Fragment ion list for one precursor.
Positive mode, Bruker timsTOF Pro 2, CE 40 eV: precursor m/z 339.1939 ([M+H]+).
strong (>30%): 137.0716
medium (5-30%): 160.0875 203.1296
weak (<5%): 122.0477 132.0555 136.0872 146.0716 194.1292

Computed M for [M+H]+: 339.1939 - 1.0073 = 338.1866
Accurate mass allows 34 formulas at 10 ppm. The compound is C18H22N6O (+3.3 ppm, 11 rings plus double bonds).
Product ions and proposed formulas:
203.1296 C11H15N4+, loss of C7H8N2O
160.0875 C9H10N3+, loss of C9H13N3O
146.0716 C8H8N3+, loss of C10H15N3O
137.0716 C7H9N2O+, loss of C11H14N4
132.0555 C7H6N3+, loss of C11H17N3O
Fragmentation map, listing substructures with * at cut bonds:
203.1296 *N1CCCN(c2ncccc2C#N)CC1
137.0716 *C(=O)c1cc(C(C)C)[nH]n1
Identified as CC(C)c1cc(C(=O)N2CCCN(c3ncccc3C#N)CC2)n[nH]1 (molecular formula C18H22N6O).
